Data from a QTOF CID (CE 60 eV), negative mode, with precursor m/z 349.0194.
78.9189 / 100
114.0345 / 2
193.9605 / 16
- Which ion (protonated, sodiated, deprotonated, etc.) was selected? [M-H]-
- Which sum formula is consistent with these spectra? C15H15BrN2O3
- Diagnostic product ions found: 78.9189 = bromide
- Tentative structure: c1cc2cc(C(=O)N3CCC(C)(C(=O)O)C3)[nH]c2cc1Br
